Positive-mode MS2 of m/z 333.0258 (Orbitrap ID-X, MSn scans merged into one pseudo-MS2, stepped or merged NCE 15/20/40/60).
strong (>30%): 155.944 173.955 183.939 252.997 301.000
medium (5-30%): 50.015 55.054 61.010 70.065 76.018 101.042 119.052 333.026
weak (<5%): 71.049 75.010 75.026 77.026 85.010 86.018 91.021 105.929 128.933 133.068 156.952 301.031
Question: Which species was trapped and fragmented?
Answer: [M+H]+
Question: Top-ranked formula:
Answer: C12H17BrN2O2S
Question: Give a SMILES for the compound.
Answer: COC(CCSC)CNC(=O)c1cncc(Br)c1
